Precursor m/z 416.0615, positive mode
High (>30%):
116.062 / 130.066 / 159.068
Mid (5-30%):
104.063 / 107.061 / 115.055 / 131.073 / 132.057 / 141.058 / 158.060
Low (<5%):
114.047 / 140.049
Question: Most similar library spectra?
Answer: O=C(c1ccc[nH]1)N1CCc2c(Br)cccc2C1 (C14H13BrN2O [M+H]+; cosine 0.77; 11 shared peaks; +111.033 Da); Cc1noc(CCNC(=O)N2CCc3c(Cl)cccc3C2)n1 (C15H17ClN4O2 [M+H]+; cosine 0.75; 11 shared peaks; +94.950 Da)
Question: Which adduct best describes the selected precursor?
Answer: [M+H]+
Question: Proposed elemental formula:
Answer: C19H18BrN3O3
Question: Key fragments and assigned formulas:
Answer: 159.068 C10H9NO+, 130.066 C9H8N+, 116.062 C9H8+
Question: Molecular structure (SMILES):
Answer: CC(=O)Nc1ccc(NC(=O)C(=O)N2CCc3cc(Br)ccc3C2)cc1
Question: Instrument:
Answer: Bruker timsTOF Pro 2
Question: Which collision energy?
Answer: 60 eV
Question: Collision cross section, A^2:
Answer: 206.2
